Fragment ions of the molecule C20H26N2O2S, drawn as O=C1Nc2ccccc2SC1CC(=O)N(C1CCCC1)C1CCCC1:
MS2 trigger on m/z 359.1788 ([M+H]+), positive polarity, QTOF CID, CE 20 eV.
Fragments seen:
+++ over 30%: 154.160 [C10H20N+], 206.028 [C10H8NO2S+], 359.180 [C20H27N2O2S+] | ++ 5 to 30%: 86.097 [C5H12N+], 164.017 [C8H6NOS+], 208.025, 291.117 [C15H19N2O2S+] | + up to 5%: 293.115 [C18H17N2S+]
CCS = 187.1
